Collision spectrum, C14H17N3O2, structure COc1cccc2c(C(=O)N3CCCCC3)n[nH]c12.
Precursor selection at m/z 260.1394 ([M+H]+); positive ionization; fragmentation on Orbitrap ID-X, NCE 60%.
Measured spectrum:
m/z         Intensität  Zuordnung
175.0504    100         C9H7N2O2+
92.0494     66          C6H6N+
120.0443    38
119.0603    29          C7H7N2+
86.0963     27          C5H12N+
104.0256    20
65.0385     20          C5H5+
117.0446    19          C7H5N2+
90.0337     11
160.0268    8           C8H4N2O2+
130.0399    5           C7H4N3+
93.0335     3           C6H5O+
104.0370    3           C6H4N2+
111.0439    3
93.0445     3
95.0490     3           C6H7O+
110.0601    3           C6H8NO+
